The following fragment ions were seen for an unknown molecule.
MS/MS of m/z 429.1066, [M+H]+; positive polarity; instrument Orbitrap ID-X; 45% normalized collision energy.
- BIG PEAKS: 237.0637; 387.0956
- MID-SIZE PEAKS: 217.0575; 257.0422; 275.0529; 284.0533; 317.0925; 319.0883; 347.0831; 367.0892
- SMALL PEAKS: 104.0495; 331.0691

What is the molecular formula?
C22H15F3N2O4
Putative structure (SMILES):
CC(=O)Oc1ccc2c(=O)c(-c3cnn(-c4ccccc4)c3)c(C(F)(F)F)oc2c1C
